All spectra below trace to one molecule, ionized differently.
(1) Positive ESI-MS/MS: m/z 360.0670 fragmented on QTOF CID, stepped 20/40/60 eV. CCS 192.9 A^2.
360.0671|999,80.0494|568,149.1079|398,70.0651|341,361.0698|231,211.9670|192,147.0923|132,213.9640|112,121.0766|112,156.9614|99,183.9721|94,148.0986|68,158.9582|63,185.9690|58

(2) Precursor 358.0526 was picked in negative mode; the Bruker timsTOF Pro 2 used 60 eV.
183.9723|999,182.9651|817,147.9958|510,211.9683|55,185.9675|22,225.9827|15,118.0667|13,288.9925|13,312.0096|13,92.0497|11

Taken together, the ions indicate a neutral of 359.0597 from 360.0670 as [M+H]+; 359.0599 from 358.0526 as [M-H]-.
- So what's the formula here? C18H15Cl2N3O
- What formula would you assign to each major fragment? from the [M-H]- precursor, 211.9683 C9H4Cl2NO-, 183.9723 C8H4Cl2N-, 182.9651 C8H3Cl2N-, 147.9958 C8H3ClN-
- Compound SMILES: O=C(c1cc2c(Cl)c(Cl)ccc2[nH]1)N1CCCC1c1ccncc1
- Name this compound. 4,5-dichloro-2-[2-(pyridin-4-yl)pyrrolidine-1-carbonyl]-1H-indole
